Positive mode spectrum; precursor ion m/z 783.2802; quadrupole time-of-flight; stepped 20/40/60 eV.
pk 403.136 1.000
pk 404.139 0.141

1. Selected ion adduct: [2M+Na]+
2. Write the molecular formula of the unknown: C18H19F3N4O2
3. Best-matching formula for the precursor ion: C36H38F6N8NaO4+
